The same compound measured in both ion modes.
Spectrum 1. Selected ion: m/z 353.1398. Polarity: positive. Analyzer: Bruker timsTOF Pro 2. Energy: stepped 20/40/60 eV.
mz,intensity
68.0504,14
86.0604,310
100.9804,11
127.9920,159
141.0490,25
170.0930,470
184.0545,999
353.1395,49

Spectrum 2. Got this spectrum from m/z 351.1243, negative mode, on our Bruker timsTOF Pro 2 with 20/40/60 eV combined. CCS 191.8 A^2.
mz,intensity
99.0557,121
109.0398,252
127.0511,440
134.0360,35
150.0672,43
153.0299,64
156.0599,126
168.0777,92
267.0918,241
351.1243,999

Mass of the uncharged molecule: 352.1325 from 353.1398 as [M+H]+; 352.1316 from 351.1243 as [M-H]-.
Question: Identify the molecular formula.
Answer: C14H20N6O3S
Question: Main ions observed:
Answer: from the [M+H]+ precursor, 184.0545 C7H10N3OS+; 170.0930 C7H12N3O2+; 127.9920 C3H2N3OS+; 86.0604 C4H8NO+
Question: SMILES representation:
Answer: Cc1noc(C2CC(O)CN2C(=O)Nc2nnc(C(C)(C)C)s2)n1
